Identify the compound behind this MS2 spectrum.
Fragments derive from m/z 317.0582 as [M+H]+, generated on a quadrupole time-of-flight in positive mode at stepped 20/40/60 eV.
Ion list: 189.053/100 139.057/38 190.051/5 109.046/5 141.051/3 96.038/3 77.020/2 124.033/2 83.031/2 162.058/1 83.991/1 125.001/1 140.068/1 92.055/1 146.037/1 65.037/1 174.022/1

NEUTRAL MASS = 316.0493
PRECURSOR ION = C13H12F3N2O2S+
FRAGMENTS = 189.053 C9H8F3O+; 141.051 C8H7F2+
FORMULA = C13H11F3N2O2S
RDBE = 8
GROUPS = amide, methoxy, benzene ring, thiazole, trifluoromethyl
SMILES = c1(C(=O)NC(c2ccc(OC)cc2)C(F)(F)F)cscn1
